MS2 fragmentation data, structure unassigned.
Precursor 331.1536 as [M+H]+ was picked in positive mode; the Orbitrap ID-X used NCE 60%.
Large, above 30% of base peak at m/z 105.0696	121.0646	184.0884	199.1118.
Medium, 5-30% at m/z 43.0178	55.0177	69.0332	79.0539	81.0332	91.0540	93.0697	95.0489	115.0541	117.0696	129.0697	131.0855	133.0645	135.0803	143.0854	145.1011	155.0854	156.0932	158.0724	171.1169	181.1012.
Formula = C19H22O5
Smiles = CC1CCC2(O)C(C)=CC(=O)CC2C12CC(c1ccoc1)OC2=O
Name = 5'-(furan-3-yl)-4a-hydroxy-4,7-dimethylspiro[5,6,7,8a-tetrahydro-1H-naphthalene-8,3'-oxolane]-2,2'-dione
Reported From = Croton schiedeanus
